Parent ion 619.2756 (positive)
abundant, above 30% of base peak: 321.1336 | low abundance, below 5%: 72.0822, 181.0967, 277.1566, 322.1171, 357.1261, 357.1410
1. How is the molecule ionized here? [2M+Na]+
2. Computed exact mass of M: 298.1430
3. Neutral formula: C16H18N4O2
4. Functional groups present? amide, benzene ring, furan
5. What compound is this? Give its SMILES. Cc1nc(CCNC(=O)c2oc3c(C)cccc3c2C)n[nH]1
6. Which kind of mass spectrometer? Bruker timsTOF Pro 2
7. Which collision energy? 40 eV
8. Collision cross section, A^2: 245.9
